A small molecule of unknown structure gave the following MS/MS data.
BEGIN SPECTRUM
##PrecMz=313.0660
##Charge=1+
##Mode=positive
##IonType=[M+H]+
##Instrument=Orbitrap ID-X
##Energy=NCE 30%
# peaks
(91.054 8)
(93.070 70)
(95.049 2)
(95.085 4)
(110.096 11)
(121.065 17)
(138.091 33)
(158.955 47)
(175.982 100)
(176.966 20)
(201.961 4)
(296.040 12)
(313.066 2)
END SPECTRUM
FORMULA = C12H17BrN4O
NAME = rac-(1R,5R,6S)-6-amino-N-[(4-bromo-1H-pyrazol-5-yl)methyl]bicyclo[3.2.0]heptane-3-carboxamide
SMILES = NC1CC2CC(C(=O)NCc3[nH]ncc3Br)CC12
